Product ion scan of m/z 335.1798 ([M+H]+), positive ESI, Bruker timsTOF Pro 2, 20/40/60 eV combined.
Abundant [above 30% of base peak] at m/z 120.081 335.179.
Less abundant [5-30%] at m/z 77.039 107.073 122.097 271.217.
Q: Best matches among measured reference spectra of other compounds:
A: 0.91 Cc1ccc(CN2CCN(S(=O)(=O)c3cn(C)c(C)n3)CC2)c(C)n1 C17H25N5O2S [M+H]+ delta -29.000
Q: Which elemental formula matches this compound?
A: C18H26N2O2S
Q: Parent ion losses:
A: O2S (sulfur dioxide) to 271.217
Q: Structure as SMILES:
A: Cc1ccc(CN2C3CC4CCC3(CS2(=O)=O)C4(C)C)c(C)n1
